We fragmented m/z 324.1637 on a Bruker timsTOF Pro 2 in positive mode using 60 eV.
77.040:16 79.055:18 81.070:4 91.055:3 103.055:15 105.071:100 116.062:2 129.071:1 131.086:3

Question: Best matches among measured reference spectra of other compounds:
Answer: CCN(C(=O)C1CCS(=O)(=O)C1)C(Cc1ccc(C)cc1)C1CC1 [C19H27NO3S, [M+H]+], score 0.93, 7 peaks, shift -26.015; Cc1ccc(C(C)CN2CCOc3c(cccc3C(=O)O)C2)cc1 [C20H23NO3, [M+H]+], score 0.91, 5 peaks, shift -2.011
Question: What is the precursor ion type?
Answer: [M+H]+
Question: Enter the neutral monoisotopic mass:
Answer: 323.1555
Question: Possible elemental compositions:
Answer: C17H25NO3S (+2.8 ppm), C15H22FN5S (-4.9 ppm), C18H18FN5 (+5.6 ppm), C10H19F6N5 (+6.1 ppm), C14H21N5O4 (-9.1 ppm); 25 CHNOPSFCl formulas within 10 ppm
Question: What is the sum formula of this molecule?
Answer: C17H25NO3S
Question: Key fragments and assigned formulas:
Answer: 105.071 C8H9+; 79.055 C6H7+; 77.040 C6H5+
Question: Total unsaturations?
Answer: 6
Question: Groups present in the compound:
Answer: amide, sulfone, benzene ring
Question: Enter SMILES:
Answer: Cc1cccc(C2(CNC(=O)C(C)S(C)(=O)=O)CCCC2)c1
Question: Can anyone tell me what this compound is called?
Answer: 2-methanesulfonyl-N-{[1-(3-methylphenyl)cyclopentyl]methyl}propanamide
